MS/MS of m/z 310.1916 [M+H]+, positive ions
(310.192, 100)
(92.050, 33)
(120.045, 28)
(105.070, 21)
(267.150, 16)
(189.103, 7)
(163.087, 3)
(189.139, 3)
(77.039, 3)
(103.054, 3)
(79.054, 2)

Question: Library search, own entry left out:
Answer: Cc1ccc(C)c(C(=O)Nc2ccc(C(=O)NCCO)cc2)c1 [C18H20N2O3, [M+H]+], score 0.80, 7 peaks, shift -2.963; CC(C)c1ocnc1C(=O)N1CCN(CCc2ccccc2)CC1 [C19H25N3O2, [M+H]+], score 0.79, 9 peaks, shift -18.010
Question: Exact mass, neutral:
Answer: 309.1841
Question: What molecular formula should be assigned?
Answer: C19H23N3O
Question: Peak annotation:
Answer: 267.150 C17H19N2O+; 189.103 C11H13N2O+; 120.045 C7H6NO+; 105.070 C8H9+; 92.050 C6H6N+
Question: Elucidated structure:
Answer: Cc1cncc(C(=O)N2CCN(CCc3ccccc3)CC2)c1
Question: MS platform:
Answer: Bruker timsTOF Pro 2
Question: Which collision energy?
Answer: 20/40/60 eV combined
Question: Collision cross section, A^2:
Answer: 181.0
